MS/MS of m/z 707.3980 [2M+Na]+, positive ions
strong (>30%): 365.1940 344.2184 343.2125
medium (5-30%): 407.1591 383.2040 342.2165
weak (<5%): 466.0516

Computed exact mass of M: 342.2056. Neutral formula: C19H26N4O2. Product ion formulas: 365.1940 C19H26N4NaO2+. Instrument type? Bruker timsTOF Pro 2. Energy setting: 20 eV. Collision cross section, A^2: 261.1.
